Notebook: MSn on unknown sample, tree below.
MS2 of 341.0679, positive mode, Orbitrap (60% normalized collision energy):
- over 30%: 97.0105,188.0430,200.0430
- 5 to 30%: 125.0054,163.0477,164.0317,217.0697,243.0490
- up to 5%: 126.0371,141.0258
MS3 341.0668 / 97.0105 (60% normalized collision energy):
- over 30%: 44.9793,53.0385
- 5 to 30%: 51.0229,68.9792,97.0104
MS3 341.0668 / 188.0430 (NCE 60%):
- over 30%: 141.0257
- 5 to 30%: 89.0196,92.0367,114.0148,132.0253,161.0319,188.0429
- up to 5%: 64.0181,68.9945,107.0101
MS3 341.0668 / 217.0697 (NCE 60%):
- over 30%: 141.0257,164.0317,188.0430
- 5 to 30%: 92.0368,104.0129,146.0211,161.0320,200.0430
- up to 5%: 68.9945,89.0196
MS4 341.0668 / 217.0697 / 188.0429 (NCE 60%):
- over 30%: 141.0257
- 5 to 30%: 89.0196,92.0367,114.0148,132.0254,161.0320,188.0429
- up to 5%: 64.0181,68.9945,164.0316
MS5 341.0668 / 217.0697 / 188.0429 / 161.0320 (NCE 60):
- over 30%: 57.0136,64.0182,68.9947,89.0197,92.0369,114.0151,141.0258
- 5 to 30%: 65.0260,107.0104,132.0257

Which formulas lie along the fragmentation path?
C14H12F3N4OS+, minus C9H7F3N4O gives C5H5S+
C14H12F3N4OS+, minus C7H7NOS gives C7H5F3N3+
C14H12F3N4OS+, minus C6H4OS gives C8H8F3N4+, minus CH3N gives C7H5F3N3+, minus CHN gives C6H4F3N2+
1. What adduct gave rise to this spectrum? [M+H]+
2. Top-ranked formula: C14H11F3N4OS
3. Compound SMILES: O=C(Cc1ccsc1)NCc1nnc2cc(C(F)(F)F)ccn12
